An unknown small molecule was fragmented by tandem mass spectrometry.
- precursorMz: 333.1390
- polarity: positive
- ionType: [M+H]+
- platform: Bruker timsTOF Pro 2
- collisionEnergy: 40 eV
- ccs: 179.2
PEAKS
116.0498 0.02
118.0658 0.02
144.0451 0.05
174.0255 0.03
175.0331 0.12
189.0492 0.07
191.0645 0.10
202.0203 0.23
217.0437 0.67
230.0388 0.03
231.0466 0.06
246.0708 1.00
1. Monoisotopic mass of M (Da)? 332.1307
2. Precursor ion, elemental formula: C16H21N4O2S+
3. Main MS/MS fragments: 246.0708 C12H12N3OS+, 217.0437 C11H9N2OS+, 202.0203 C10H6N2OS+
4. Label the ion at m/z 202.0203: C10H6N2OS+
5. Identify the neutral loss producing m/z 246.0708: C4H9NO
6. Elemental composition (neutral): C16H20N4O2S
7. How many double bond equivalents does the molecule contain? 9
8. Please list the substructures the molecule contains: amide; thioether; benzene ring; imidazole
9. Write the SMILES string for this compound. CSc1ncc(C(=O)NCC(C)(C)C(N)=O)n1-c1ccccc1
